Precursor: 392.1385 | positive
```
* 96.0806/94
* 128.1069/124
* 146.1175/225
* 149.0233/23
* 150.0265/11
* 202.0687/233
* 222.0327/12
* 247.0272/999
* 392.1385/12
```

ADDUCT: [M+H]+
CANDIDATE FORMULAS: C19H22ClN3O4 (+3.4 ppm), C13H28F2N3O2PS2 (-4.2 ppm), C15H26N3O5PS (-4.7 ppm); 62 CHNOPSFCl formulas within 5 ppm
FORMULA: C19H22ClN3O4
SMILES: COCC1(O)CCN(C(=O)Nc2ccnc(Oc3ccccc3Cl)c2)CC1
INSTRUMENT: Orbitrap ID-X
COLLISION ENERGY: NCE 30%
